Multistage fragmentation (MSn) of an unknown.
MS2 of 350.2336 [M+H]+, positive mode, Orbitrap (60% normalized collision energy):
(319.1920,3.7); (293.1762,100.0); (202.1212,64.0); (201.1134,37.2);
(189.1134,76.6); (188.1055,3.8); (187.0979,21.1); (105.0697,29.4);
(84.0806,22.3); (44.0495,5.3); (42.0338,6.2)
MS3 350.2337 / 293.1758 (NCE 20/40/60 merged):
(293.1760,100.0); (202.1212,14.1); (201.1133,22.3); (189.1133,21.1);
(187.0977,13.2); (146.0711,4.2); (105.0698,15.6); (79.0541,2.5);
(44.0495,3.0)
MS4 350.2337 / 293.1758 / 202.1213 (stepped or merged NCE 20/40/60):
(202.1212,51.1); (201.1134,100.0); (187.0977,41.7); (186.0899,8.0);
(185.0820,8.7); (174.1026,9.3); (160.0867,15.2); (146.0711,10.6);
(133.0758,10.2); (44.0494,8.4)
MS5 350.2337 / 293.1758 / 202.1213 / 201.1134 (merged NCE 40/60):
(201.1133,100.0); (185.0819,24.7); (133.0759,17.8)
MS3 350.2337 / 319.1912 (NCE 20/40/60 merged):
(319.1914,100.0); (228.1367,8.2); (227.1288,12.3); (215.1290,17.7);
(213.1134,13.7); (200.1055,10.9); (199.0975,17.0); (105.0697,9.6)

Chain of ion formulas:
C21H28N5+, minus C3H7N gives C18H21N4+, minus C7H7 gives C11H14N4+, minus H gives C11H13N4+
C21H28N5+, minus CH5N gives C20H23N4+
FORMULA: C21H27N5
SMILES: Cc1c(C)n(CCc2ccccc2)c2ncnc(N3CCN(C)CC3)c12
